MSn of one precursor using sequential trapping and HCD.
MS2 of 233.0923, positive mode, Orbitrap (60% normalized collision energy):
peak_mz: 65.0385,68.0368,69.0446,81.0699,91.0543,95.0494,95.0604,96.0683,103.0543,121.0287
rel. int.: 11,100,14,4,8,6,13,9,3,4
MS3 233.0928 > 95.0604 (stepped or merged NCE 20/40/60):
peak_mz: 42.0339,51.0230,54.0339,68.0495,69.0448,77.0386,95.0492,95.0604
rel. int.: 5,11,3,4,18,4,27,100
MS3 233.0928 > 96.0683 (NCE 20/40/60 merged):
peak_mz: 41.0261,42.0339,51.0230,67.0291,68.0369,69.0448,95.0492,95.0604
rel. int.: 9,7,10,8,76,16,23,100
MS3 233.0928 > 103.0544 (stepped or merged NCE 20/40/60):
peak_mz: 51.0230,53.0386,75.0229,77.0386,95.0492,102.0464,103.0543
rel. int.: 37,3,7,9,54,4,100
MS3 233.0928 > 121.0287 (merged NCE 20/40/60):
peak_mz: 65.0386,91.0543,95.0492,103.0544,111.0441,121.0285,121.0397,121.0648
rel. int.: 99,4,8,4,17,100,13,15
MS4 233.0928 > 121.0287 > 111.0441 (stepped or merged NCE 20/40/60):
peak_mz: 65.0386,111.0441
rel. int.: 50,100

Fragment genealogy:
C12H13N2O3+ -(C7H6O3)-> C5H7N2+
C12H13N2O3+ -(C7H5O3)-> C5H8N2+
C12H13N2O3+ -(C4H6N2O3)-> C8H7+
C12H13N2O3+ -(C5H8N2O)-> C7H5O2+
Which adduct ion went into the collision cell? [M+H]+. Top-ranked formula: C12H12N2O3. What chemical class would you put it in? Benzene and substituted derivatives / Benzoic acids and derivatives. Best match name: Dazoxiben. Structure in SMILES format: O=C(O)c1ccc(OCCn2ccnc2)cc1.
